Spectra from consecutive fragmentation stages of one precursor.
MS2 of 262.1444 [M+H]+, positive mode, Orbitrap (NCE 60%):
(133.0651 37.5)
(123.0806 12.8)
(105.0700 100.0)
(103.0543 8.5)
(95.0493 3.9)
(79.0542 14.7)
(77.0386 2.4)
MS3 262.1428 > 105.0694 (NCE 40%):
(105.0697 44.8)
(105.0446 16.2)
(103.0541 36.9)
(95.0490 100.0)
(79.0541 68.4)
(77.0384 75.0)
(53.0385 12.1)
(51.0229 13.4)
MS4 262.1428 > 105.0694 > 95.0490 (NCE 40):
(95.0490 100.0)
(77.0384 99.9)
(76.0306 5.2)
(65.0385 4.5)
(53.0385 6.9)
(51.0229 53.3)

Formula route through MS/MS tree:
C15H20NO3+ -(C7H11NO3)-> C8H9+
Question: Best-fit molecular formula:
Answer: C15H19NO3
Question: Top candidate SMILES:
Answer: Cc1cccc(C)c1C(=O)N1CCCC(C(=O)O)C1
